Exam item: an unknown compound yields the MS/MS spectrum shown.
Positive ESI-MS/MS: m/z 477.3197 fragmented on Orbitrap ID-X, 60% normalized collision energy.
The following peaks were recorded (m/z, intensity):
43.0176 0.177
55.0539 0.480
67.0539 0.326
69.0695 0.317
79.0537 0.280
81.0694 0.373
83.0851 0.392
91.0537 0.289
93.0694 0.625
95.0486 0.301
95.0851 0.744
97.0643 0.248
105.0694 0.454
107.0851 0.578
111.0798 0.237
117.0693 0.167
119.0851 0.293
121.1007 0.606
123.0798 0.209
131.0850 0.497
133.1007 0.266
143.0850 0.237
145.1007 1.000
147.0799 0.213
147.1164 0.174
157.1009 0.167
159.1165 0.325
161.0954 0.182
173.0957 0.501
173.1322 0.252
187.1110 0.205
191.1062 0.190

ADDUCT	[M+H]+
FORMULA	C28H44O6
NAME	Ergosta-7,24(28)-dien-6-one, 2,3,14,20,22-pentahydroxy-, (2beta,3beta,5beta,22R)-
SMILES	C=C(CC(O)C(C)(O)C1CCC2(O)C3=CC(=O)C4CC(O)C(O)CC4(C)C3CCC12C)C(C)C
